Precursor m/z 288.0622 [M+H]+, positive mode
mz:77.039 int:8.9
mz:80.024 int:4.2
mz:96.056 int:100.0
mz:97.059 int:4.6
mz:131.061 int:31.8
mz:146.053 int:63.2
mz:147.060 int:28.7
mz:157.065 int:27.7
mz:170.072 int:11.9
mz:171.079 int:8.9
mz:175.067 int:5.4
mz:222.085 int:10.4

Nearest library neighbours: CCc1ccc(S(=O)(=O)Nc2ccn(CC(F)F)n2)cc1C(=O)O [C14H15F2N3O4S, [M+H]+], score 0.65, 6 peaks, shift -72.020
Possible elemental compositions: C13H15ClFNOS (+0.8 ppm), C9H5F4N7 (+2.3 ppm), C11H11F2N3O2S (+3.2 ppm); 40 CHNOPSFCl formulas within 10 ppm
Top-ranked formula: C11H11F2N3O2S
Which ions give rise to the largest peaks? 146.053 C5H6F2N3+; 96.056 C4H6N3+; 80.024 C3H2N3+; 77.039 C6H5+
List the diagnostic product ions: 77.039 = phenyl
Predicted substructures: sulfonamide, benzene ring, pyrazole
Identify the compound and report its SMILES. O=S(=O)(Nc1ccn(CC(F)F)n1)c1ccccc1
Compound: N-[1-(2,2-difluoroethyl)-1H-pyrazol-3-yl]benzenesulfonamide
MS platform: Bruker timsTOF Pro 2
CE: 40 eV
Collision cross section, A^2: 157.8
